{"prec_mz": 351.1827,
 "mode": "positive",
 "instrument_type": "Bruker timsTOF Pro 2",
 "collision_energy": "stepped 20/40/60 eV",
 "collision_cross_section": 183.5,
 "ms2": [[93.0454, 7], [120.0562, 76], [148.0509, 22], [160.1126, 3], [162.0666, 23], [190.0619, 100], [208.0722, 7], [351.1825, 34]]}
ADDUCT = [M+H]+
FORMULA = C20H22N4O2
SMILES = Cc1ccc2c(c1C)N(C(=O)c1nc(-c3cnn(C)c3)oc1C)CCC2
